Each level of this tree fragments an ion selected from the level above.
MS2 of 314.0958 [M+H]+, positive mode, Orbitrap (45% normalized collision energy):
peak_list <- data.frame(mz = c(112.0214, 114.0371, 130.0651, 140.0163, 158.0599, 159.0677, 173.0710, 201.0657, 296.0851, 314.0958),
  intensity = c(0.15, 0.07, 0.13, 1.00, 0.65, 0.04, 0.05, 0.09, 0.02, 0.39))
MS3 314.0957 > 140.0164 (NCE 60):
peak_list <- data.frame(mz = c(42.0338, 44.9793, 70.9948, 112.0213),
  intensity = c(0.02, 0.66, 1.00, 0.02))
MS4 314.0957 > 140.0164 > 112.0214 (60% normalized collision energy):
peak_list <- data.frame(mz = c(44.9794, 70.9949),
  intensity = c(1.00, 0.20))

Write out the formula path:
C16H16N3O2S+ -(C10H10N2O)-> C6H6NOS+ -(CO)-> C5H6NS+
Identify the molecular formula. C16H15N3O2S
What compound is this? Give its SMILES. O=C(NCc1ccc(-c2ccco2)nc1)c1sc(C)nc1C
